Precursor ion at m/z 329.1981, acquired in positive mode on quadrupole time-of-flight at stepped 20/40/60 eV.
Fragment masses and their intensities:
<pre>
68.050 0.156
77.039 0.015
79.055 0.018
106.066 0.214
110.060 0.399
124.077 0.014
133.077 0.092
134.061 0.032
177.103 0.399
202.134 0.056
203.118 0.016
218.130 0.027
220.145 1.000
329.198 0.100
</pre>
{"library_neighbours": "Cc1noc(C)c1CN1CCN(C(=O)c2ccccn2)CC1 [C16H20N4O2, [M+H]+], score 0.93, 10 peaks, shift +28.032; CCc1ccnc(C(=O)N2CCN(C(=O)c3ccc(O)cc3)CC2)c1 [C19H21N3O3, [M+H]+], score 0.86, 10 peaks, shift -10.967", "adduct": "[M+H]+", "formula": "C18H24N4O2", "precursor_ion": "C18H25N4O2+", "fragments": "220.145 C12H18N3O+, 177.103 C10H13N2O+, 110.060 C6H8NO+, 106.066 C7H8N+, 68.050 C4H6N+", "smiles": "CCc1ccnc(C(=O)N2CCN(Cc3c(C)noc3C)CC2)c1", "name": "1-[(3,5-dimethyl-1,2-oxazol-4-yl)methyl]-4-(4-ethylpyridine-2-carbonyl)piperazine"}
